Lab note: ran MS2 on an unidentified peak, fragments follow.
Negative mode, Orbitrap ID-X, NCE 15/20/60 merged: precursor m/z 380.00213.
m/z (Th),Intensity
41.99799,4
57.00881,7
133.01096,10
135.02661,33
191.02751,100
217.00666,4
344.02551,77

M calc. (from [M+Cl]-): 380.00213 - 34.9694 = 345.0327 Da
Taking C16H12ClN3O2S from the 52 candidates at 5 ppm (-3.3 ppm error, RDBE 12).
Candidate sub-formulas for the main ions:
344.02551 C16H11ClN3O2S-, loss of hydrogen chloride (ClH)
135.02661 C8H7S-, loss of C8H5Cl2N3O2
133.01096 C8H5S-, loss of C8H7Cl2N3O2
57.00881 CHN2O-, loss of C15H11Cl2NOS
41.99799 CNO-, loss of C15H12Cl2N2OS; cyanate
Which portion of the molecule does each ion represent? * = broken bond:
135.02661 *c1csc2ccccc12
133.01096 *c1csc2ccccc12
The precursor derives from 2-(1-benzothien-3-ylcarbonyl)-N-(3-chlorophenyl)hydrazinecarboxamide (C16H12ClN3O2S), SMILES O=C(NNC(=O)c1csc2ccccc12)Nc1cccc(Cl)c1.
Isomers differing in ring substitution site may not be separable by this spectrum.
